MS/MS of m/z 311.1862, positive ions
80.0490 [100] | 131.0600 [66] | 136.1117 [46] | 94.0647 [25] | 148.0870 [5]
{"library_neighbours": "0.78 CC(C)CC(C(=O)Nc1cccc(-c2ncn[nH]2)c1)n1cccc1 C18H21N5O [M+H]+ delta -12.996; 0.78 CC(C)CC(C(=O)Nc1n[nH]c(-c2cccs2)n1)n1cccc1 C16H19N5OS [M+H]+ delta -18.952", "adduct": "[M+H]+", "candidate_formulas": "C18H30S2 (+0.1 ppm), C14H27FO6 (-0.8 ppm), C18H22N4O (-1.4 ppm), C13H22F4N4 (+2.8 ppm), C17H26O5 (+2.9 ppm); 11 CHNOPSFCl formulas within 5 ppm", "formula": "C18H22N4O", "rdbe": "10", "smiles": "CC(C)CC(C(=O)NCc1nc2ccccc2[nH]1)n1cccc1", "instrument": "Orbitrap ID-X", "collision_energy": "45% (normalized)"}
